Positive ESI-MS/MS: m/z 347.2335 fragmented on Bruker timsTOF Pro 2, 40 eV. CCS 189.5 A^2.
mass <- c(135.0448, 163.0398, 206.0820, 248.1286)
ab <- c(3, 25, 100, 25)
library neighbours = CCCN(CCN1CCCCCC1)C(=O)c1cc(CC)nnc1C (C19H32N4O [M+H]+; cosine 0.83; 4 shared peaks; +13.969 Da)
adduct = [M+H]+
formula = C20H30N2O3
smiles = Cc1cc(C(=O)O)ccc1C(=O)N(CCN1CCCCCC1)C(C)C
